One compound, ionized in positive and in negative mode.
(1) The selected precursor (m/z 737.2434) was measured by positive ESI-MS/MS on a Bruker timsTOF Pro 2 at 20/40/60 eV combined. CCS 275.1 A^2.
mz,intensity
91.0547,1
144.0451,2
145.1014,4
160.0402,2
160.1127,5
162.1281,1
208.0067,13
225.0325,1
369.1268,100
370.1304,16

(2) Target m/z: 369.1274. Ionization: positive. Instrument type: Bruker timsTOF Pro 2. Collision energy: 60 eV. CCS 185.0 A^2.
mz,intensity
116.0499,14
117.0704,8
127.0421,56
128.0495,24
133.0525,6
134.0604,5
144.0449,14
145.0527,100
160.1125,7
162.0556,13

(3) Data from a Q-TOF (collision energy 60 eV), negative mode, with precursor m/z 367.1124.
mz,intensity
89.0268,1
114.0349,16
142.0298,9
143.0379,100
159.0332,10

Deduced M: 368.1181 from 737.2434 as [2M+H]+; 368.1201 from 369.1274 as [M+H]+; 368.1197 from 367.1124 as [M-H]-.
Give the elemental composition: C20H20N2O3S. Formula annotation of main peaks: from the [M+H]+ precursor, 145.0527 C9H7NO+, 144.0449 C9H6NO+, 128.0495 C9H6N+, 117.0704 C9H9+, 116.0499 C8H6N+. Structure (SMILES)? O=c1ccc2cc(S(=O)(=O)N3CCCC3Cc3ccccc3)ccc2[nH]1.
